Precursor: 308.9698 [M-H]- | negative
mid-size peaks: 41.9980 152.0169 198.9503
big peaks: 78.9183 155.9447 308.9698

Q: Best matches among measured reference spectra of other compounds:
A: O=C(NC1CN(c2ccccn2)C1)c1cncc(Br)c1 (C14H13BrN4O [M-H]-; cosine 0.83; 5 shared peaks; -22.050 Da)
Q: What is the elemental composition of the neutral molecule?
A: C12H11BrN2OS
Q: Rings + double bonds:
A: 8
Q: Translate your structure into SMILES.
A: O=C(NCCc1cccs1)c1cncc(Br)c1
Q: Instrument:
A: Orbitrap ID-X
Q: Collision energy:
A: NCE 20%
